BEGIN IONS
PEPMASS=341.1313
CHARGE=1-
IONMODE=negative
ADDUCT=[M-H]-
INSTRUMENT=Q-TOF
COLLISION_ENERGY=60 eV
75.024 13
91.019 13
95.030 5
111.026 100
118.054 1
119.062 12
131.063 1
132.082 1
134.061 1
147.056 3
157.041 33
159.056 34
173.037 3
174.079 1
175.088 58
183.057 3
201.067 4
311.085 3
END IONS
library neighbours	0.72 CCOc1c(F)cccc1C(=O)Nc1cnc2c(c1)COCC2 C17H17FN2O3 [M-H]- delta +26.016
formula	C19H19FN2O3
rdbe	11
smiles	CCOc1c(F)cccc1C(=O)Nc1ccc2c(c1)CCCC(=O)N2
name	2-ethoxy-3-fluoro-N-(2-oxo-2,3,4,5-tetrahydro-1H-1-benzazepin-7-yl)benzamide
